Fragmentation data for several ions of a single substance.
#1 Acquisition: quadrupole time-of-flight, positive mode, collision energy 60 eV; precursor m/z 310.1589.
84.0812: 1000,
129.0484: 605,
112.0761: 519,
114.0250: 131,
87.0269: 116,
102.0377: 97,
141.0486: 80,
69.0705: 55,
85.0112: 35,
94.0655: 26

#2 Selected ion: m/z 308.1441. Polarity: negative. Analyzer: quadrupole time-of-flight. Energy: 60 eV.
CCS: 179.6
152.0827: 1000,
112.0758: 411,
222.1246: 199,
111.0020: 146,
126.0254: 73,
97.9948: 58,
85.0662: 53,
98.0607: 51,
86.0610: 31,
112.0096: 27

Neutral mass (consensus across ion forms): 309.1516 from 310.1589 as [M+H]+; 309.1514 from 308.1441 as [M-H]-
1. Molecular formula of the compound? C15H23N3O2S
2. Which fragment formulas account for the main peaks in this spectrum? from the [M-H]- precursor, 126.0254 C5H6N2S-; 112.0758 C6H10NO-; 111.0020 C4H3N2S-; 97.9948 C3H2N2S-; 85.0662 C5H9O-
3. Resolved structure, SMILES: CCCC(=O)N1CCCC(C(=O)Nc2ncc(CC)s2)C1
